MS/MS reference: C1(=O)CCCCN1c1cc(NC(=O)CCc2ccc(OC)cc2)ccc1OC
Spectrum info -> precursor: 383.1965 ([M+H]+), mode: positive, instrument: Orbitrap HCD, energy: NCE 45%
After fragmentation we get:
   Product m/z     Height (%)            Ion
============================================
      121.0644            100         C8H9O+
      135.0800              4        C9H11O+
      160.0754              9      C10H10NO+
      165.1020              2      C9H13N2O+
      177.1020              4     C10H13N2O+
      203.1177             11     C12H15N2O+
      206.1048              6    C11H14N2O2+
      221.1284             31    C12H17N2O2+
      243.0334              3
      327.1702              3    C19H23N2O3+
      365.1856              6    C22H25N2O3+
      383.1962              4    C22H27N2O4+
